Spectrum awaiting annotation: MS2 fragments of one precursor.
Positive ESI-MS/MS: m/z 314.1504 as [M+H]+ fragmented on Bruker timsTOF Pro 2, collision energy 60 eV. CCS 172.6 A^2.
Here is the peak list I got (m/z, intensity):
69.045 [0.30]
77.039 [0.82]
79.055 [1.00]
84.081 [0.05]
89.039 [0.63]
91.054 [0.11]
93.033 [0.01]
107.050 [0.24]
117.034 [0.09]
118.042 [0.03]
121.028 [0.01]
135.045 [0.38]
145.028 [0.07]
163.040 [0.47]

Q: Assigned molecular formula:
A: C17H19N3O3
Q: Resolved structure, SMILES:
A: O=C(O)Cc1ccc(C(=O)NC2CCCC2n2ccnc2)cc1
